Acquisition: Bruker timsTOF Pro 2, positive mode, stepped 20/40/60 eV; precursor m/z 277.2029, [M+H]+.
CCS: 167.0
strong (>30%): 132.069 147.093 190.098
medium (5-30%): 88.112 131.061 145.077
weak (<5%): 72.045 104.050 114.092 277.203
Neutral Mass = 276.1950
Precursor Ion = C15H25N4O+
Fragments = 190.098 C10H12N3O+, 147.093 C9H11N2+, 145.077 C9H9N2+, 132.069 C8H8N2+, 131.061 C8H7N2+, 114.092 C6H12NO+, 88.112 C5H14N+
Formula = C15H24N4O
Rdbe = 6
Groups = urea, pyrimidine
Smiles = CCN(C(=O)NC(c1nccc(C)n1)C1CC1)C(C)C
Name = 1-[cyclopropyl(4-methylpyrimidin-2-yl)methyl]-3-ethyl-3-(propan-2-yl)urea
